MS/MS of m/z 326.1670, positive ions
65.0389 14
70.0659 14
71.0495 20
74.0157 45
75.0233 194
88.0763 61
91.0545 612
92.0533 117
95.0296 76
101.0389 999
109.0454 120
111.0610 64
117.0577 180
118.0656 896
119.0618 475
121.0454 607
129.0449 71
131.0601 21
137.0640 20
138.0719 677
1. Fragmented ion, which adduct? [M+H]+
2. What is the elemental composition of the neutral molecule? C19H20FN3O
3. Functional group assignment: amide; benzene ring; imidazole; aryl fluoride
4. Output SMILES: CCCC(=O)NC(Cn1cnc2ccccc21)c1ccc(F)cc1
5. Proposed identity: N-[2-(1H-1,3-benzodiazol-1-yl)-1-(4-fluorophenyl)ethyl]butanamide
6. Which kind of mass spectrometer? Bruker timsTOF Pro 2
7. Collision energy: 60 eV
8. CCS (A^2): 180.1
